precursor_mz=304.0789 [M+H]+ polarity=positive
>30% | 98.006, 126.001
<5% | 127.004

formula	C11H17N3O3S2
rdbe	5
smiles	Cc1cc(C(=O)N2CC(C)C(CS(N)(=O)=O)C2)ns1
instrument	Bruker timsTOF Pro 2
collision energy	40 eV
ccs	164.5
